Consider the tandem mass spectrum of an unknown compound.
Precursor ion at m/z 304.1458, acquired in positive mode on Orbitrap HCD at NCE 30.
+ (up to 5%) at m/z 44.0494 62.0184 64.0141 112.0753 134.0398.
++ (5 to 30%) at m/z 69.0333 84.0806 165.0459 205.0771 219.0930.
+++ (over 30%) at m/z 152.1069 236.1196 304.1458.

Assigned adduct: [M+H]+. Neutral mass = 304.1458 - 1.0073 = 303.1385 Da.
Accurate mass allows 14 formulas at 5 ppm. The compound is C16H18FN3O2 (+0.7 ppm, 9 rings plus double bonds).
Here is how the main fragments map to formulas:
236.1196 C12H15FN3O+, loss of C4H4O
219.0930 C12H12FN2O+, loss of C4H7NO
205.0771 C11H10FN2O+, loss of C5H9NO
165.0459 C8H6FN2O+, loss of C8H13NO
152.1069 C9H14NO+, loss of C7H5FN2O
112.0753 C6H10NO+, loss of C10H9FN2O
84.0806 C5H10N+, loss of C11H9FN2O2
69.0333 C4H5O+, loss of C12H14FN3O
Rough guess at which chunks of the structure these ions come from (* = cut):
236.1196 *N(C)CC1CN(c2nc3ccc(F)cc3o2)C1
205.0771 *CC1CN(c2nc3ccc(F)cc3o2)C1
152.1069 *CC(C*)CN(C)C(=O)C1CC1
112.0753 *CN(C)C(=O)C1CC1
Compound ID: N-{[1-(6-fluoro-1,3-benzoxazol-2-yl)azetidin-3-yl]methyl}-N-methylcyclopropanecarboxamide; molecular formula C16H18FN3O2; SMILES CN(CC1CN(c2nc3ccc(F)cc3o2)C1)C(=O)C1CC1
